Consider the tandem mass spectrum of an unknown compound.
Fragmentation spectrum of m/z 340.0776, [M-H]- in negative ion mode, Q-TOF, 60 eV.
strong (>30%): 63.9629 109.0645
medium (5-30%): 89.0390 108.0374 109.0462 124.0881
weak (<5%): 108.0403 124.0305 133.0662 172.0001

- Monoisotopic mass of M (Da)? 341.0846
- Which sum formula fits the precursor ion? C14H15FN3O4S-
- Write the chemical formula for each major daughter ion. 109.0645 C7H9O-, 109.0462 C7H6F-, 63.9629 O2S-
- Note: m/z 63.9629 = O2S-
- Fragment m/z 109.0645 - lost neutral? C7H6FN3O3S
- Which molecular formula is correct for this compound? C14H16FN3O4S
- Total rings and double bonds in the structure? 8
- What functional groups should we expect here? carboxylic acid; sulfonamide; benzene ring; pyrazole; aryl fluoride
- Structure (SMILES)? n1c(CC)c(NS(=O)(=O)c2cc(F)c(C)c(C(=O)O)c2)cn1C
